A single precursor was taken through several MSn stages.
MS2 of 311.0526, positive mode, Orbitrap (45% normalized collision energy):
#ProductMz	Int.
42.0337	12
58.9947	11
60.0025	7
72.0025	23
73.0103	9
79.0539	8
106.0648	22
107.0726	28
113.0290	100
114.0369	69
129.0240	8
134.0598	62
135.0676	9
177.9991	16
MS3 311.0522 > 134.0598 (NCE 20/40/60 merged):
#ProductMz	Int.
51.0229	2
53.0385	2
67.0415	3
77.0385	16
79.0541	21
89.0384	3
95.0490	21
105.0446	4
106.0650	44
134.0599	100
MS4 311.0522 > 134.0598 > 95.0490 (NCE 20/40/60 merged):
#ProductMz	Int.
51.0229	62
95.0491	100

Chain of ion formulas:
C13H15N2O3S2+ -(C5H7NO2S2)-> C8H8NO+ -(C2HN)-> C6H7O+
Determine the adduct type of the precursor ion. [M+H]+
Formula: C13H14N2O3S2
Enter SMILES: Cc1nc(C)c(S(=O)(=O)Nc2ccc3c(c2)COC3)s1
